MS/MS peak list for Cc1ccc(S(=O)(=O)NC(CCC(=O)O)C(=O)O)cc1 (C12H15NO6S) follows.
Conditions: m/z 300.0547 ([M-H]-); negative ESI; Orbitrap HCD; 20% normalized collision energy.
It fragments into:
strong (>30%): 100.0396 [C4H6NO2-] 144.0291 [C5H6NO4-] 155.0160 [C7H7O2S-]
medium (5-30%): 98.0239 [C4H4NO2-] 170.0269 [C7H8NO2S-] 300.0528 [C12H14NO6S-]
weak (<5%): 54.0343 [C3H4N-] 256.0632 [C11H14NO4S-] 282.0423 [C12H12NO5S-]
